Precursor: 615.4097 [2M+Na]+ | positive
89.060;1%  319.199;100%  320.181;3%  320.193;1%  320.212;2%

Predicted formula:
C16H28N2O3
How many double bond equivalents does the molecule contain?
4
What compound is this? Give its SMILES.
CN1CCOC(CN(CC2CC2)C(=O)C2CCCOC2)C1
Instrument:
Bruker timsTOF Pro 2
CE:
40 eV
